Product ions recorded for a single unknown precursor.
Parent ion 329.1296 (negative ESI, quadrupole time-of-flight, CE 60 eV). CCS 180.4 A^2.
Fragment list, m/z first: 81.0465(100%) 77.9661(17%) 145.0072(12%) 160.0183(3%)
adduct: [M-H]-
formula: C13H22N4O4S
smiles: Cn1cc(S(=O)(=O)NCC(=O)NCC2(O)CCCCC2)cn1
